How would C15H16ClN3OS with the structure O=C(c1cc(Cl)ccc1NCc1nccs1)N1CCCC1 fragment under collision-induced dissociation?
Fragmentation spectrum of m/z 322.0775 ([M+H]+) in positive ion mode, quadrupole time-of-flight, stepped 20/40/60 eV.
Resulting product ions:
[72.0815, 11%] C4H10N+
[86.0066, 29%] C3H4NS+
[98.0066, 11%] C4H4NS+
[111.0003, 10%] C6H4Cl+
[166.0058, 40%] C8H5ClNO+
[168.0172, 10%]
[188.0407, 11%] C10H8N2S+
[216.0356, 10%]
[223.0097, 9%] C10H8ClN2S+
[251.0046, 100%] C11H8ClN2OS+
[304.0675, 15%] C15H15ClN3S+
[322.0782, 13%] C15H17ClN3OS+
Collision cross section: 173.3
